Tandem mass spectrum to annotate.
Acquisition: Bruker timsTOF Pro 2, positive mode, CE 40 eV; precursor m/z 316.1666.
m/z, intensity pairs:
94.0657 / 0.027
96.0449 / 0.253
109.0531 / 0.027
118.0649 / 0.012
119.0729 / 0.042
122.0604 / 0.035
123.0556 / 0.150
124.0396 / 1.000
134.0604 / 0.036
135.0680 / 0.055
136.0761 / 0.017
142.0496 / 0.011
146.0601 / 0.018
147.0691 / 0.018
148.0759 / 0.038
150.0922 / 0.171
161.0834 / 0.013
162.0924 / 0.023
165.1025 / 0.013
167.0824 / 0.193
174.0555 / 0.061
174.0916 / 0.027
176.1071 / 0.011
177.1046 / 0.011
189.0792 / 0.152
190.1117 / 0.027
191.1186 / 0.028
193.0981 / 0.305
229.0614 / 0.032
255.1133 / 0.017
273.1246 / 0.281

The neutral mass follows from [M+H]+ as 316.1666 - 1.0073 = 315.1593 Da.
Considering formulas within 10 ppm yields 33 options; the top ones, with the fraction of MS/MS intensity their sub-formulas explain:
C17H21N3O3 +3.3 ppm, 100%
C12H22ClN7O +6.0 ppm, 98%
C11H22N7O2P +6.5 ppm, 98%
Rather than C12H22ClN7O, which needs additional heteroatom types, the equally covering C17H21N3O3 is selected (+3.3 ppm, RDBE 9).
Assigned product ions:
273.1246 C15H17N2O3+, loss of C2H5N
193.0981 C10H13N2O2+, loss of C7H9NO
189.0792 C11H11NO2+, loss of C6H11N2O
174.0555 C10H8NO2+, loss of C7H14N2O
167.0824 C8H11N2O2+, loss of C9H11NO
150.0922 C9H12NO+, loss of C8H10N2O2
124.0396 C6H6NO2+, loss of C11H16N2O
123.0556 C6H7N2O+, loss of C11H15NO2
96.0449 C5H6NO+, loss of C12H16N2O2
Everything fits CCc1nc(C(=O)N2CCN(c3cccc(OC)c3)CC2)co1, a C17H21N3O3 molecule.
